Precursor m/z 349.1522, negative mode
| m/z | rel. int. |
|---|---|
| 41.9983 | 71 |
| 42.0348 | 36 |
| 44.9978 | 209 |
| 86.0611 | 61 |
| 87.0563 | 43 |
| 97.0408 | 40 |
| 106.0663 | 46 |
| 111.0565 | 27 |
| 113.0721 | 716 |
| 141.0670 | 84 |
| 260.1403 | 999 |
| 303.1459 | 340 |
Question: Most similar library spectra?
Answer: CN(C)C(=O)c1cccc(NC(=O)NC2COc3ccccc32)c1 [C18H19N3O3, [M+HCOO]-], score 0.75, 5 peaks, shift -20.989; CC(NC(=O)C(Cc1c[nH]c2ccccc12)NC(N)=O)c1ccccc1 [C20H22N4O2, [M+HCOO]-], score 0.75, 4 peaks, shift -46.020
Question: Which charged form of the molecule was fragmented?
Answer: [M+HCOO]-
Question: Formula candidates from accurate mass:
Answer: C15H20N4O3 (+1.5 ppm), C11H24F3N2O2P (+4.1 ppm), C14H25ClN2O3 (-4.5 ppm); 12 CHNOPSFCl formulas within 5 ppm
Question: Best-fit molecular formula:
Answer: C15H20N4O3
Question: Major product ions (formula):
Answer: 303.1459 C15H19N4O3-, 260.1403 C14H18N3O2-, 141.0670 C6H9N2O2-, 113.0721 C5H9N2O-, 41.9983 CNO-
Question: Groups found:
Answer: amide, lactam, urea, benzene ring
Question: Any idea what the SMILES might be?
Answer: Cc1ccc(N2CCC(NC(=O)C(C)NC(N)=O)C2=O)cc1
Question: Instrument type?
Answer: Orbitrap ID-X, MSn scans merged into one pseudo-MS2
Question: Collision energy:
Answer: merged NCE 15/20/40/60
